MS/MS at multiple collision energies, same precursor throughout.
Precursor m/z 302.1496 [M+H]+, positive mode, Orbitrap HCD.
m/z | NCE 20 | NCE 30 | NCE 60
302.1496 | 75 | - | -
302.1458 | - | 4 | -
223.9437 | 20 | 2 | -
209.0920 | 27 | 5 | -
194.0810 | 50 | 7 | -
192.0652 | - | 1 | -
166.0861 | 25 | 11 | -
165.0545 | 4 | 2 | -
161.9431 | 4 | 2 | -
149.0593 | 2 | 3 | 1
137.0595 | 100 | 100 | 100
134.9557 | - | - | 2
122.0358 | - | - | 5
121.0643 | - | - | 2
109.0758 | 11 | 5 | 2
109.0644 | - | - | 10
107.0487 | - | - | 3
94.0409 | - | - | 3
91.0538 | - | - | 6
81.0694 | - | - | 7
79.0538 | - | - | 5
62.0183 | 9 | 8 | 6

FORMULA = C16H19N3O3
SMILES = COc1cccc(CNCc2cccnc2)c1OCC(N)=O
NAME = 2-(2-methoxy-6-{[(pyridin-3-ylmethyl)amino]methyl}phenoxy)acetamide
